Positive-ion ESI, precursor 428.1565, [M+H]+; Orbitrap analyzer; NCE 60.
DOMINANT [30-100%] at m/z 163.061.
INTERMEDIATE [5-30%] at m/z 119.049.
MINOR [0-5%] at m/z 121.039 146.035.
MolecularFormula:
C20H21N5O6
Enter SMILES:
NC1=NC(=O)C2C(CCc3ccc(C(=O)NC(CCC(=O)O)C(=O)O)cc3)=CN=C2N1
Name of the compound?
Pemetrexed (disodium hemipenta
